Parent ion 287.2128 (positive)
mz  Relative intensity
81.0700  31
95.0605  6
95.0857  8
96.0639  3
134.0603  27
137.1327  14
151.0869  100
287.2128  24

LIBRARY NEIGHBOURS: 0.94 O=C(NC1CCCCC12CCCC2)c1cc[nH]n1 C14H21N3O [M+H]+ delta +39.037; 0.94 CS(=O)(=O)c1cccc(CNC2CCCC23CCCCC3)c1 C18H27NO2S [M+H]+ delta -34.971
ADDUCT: [M+H]+
CANDIDATE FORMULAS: C16H31O2P (-2.2 ppm), C17H31ClO (-2.9 ppm), C18H26N2O (+3.5 ppm); 5 CHNOPSFCl formulas within 5 ppm
FORMULA: C18H26N2O
PRECURSOR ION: C18H27N2O+
SMILES: NC(=O)c1ccc(CNC2CCCCC23CCCC3)cc1
INSTRUMENT: Orbitrap ID-X
COLLISION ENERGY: NCE 20%
